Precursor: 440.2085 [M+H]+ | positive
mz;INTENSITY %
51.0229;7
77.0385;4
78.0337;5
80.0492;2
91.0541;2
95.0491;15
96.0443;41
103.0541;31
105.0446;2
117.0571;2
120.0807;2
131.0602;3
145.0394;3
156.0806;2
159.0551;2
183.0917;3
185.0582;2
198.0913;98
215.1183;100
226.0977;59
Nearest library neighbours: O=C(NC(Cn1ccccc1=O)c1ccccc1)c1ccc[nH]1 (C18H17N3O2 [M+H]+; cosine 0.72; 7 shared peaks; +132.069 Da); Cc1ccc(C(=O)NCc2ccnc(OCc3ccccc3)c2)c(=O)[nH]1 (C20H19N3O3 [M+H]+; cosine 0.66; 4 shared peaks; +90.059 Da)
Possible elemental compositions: C26H25N5O2 (+0.9 ppm), C14H29N7O9 (-3.3 ppm), C14H33F3N5O3PS (+4.2 ppm); 64 CHNOPSFCl formulas within 5 ppm
Which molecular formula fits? C26H25N5O2
Fragment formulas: 226.0977 C13H12N3O+; 215.1183 C13H15N2O+; 198.0913 C13H12NO+
Double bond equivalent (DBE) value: 17
Identify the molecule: 3-(3-cyclopropyl-1-phenyl-1H-pyrazol-5-yl)-1-[2-(2-oxo-1,2-dihydropyridin-1-yl)-1-phenylethyl]urea
Q: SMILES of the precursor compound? O=C(Nc1cc(C2CC2)nn1-c1ccccc1)NC(Cn1ccccc1=O)c1ccccc1
Which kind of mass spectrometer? Orbitrap ID-X, MSn scans merged into one pseudo-MS2
Which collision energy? stepped or merged NCE 15/20/40/60
